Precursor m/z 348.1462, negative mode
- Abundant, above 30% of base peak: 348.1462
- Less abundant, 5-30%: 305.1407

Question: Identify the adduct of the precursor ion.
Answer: [M-H]-
Question: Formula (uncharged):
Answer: C19H19N5O2
Question: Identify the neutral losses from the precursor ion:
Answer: CHNO (isocyanic acid) to 305.1407
Question: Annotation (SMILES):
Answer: Cc1cc(C)cc(-c2cc(NC(=O)c3ccc(NC(N)=O)cc3)n[nH]2)c1
Question: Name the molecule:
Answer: 4-(carbamoylamino)-N-[3-(3,5-dimethylphenyl)-1H-pyrazol-5-yl]benzamide
Question: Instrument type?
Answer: Orbitrap ID-X
Question: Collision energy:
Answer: NCE 20%
